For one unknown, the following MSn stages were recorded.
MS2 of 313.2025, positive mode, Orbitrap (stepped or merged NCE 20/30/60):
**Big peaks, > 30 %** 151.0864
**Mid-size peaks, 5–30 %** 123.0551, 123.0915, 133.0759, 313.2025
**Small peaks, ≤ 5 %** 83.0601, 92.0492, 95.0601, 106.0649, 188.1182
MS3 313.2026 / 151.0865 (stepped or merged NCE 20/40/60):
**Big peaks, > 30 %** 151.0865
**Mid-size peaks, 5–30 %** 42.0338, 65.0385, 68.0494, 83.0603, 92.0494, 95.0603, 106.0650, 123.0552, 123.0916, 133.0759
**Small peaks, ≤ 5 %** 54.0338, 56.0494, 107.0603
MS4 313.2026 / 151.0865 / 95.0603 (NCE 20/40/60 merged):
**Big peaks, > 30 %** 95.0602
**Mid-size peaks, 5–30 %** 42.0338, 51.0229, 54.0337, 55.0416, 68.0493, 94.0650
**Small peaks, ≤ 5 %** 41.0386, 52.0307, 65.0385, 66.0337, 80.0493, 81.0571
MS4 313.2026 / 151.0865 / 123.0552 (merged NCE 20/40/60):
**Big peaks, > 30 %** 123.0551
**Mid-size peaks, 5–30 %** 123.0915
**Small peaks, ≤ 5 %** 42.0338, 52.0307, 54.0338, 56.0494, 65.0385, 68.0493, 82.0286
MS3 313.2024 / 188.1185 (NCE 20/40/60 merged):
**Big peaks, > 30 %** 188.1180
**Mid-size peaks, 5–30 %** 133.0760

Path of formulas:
C18H25N4O+, minus C10H14N2 gives C8H11N2O+, minus C3H4O gives C5H7N2+
C18H25N4O+, minus C10H14N2 gives C8H11N2O+, minus C2H4 gives C6H7N2O+
C18H25N4O+, minus C7H11NO gives C11H14N3+
Question: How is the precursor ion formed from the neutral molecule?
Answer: [M+H]+
Question: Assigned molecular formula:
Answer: C18H24N4O
Question: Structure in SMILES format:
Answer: CC(C)c1nn(C)cc1C(=O)N1CC(N)C(c2ccccc2)C1
